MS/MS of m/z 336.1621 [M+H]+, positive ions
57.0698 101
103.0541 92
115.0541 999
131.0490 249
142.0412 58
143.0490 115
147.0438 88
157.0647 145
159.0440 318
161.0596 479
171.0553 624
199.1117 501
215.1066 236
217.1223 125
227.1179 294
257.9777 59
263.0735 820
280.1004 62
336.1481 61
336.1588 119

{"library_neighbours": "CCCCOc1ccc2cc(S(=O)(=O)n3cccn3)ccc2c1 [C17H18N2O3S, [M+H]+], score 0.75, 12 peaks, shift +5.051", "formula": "C18H25NO3S", "fragments": "263.0735 C14H15O3S+, 199.1117 C14H15O+, 115.0541 C9H7+", "smiles": "CCCCOc1ccc2cc(S(=O)(=O)NCC(C)C)ccc2c1", "name": "6-butoxy-N-isobutyl-2-naphthalenesulfonamide", "instrument": "Orbitrap ID-X, MSn scans merged into one pseudo-MS2", "collision_energy": "NCE 15/20/40/60 merged"}
